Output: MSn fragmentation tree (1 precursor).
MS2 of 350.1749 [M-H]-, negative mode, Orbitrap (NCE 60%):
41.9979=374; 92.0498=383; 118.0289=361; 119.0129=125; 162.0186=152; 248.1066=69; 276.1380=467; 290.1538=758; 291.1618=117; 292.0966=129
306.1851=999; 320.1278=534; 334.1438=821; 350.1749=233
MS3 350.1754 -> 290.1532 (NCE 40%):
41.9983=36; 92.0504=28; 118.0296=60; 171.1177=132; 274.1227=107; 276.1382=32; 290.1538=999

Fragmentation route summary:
C22H24NO3- -(C2H4O2)-> C20H20NO-
1. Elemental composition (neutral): C22H25NO3
2. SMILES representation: CC1(C)CCC(C)(C)c2cc(C(=O)Nc3ccc(C(=O)O)cc3)ccc21
